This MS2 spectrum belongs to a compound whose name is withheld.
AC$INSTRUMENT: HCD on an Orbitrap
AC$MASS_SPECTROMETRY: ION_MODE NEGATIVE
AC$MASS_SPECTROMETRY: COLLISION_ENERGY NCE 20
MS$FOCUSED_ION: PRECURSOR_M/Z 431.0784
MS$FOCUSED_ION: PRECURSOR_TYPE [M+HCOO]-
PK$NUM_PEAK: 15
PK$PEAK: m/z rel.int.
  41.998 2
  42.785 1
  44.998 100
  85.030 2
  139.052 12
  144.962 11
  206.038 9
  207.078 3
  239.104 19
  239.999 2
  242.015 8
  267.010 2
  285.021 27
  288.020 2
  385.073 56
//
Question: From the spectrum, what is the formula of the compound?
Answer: C17H20Cl2N2O4
Question: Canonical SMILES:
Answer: COC(=O)C(C)CNC(=O)C1CCCN1C(=O)c1cc(Cl)cc(Cl)c1
